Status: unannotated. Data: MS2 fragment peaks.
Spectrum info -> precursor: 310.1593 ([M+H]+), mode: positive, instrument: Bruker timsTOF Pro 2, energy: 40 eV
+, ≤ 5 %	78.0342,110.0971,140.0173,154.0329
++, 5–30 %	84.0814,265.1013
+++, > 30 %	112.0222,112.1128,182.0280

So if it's [M+H]+, the molecule itself is 310.1593 - 1.0073 = 309.1520 Da.
Candidates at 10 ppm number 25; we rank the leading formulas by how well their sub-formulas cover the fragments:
C15H23N3O2S +3.0 ppm, 96%
C13H17F2N7 +2.2 ppm, 76%
C10H24ClN7S +5.8 ppm, 76%
m/z 112.0222 cannot arise from C13H17F2N7, but from C15H23N3O2S it is readily C5H6NS+.
Given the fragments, C15H23N3O2S is the most plausible formula (+3.0 ppm; RDBE 6).
Can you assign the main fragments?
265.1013 C13H17N2O2S+, loss of dimethylamine or ethylamine (C2H7N)
182.0280 C8H8NO2S+, loss of C7H16N2
112.1128 C7H14N+, loss of C8H10N2O2S
112.0222 C5H6NS+, loss of C10H18N2O2
110.0971 C7H12N+, loss of C8H12N2O2S
84.0814 C5H10N+, loss of C10H14N2O2S; tetrahydropyridinium (piperidine type)
78.0342 C5H4N+, loss of C10H20N2O2S
Parts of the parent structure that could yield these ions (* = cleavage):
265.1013 *CCCC(C*)NC(=O)c1ccc(CNC(C)=O)s1
182.0280 *C(=O)c1ccc(CNC(C)=O)s1
112.1128 *C1CCCN(CC)C1
112.0222 *NCc1ccc(*)s1
Formula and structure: C15H23N3O2S; CCN1CCCC(NC(=O)c2ccc(CNC(C)=O)s2)C1
